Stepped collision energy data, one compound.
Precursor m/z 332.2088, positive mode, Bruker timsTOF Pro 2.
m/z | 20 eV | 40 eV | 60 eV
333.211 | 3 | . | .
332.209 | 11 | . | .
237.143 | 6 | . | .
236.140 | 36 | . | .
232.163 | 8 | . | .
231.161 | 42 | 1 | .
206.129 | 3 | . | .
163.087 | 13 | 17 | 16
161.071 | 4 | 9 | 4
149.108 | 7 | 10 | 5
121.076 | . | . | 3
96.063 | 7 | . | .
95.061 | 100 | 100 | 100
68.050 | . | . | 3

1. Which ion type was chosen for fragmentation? [M+H]+
2. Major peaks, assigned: 236.140 C12H18N3O2+, 163.087 C9H11N2O+, 95.061 C5H7N2+
3. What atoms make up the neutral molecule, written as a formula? C17H25N5O2
4. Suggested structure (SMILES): COCCN(Cc1ccnn1C)C(=O)c1nn(C)c2c1CCCC2
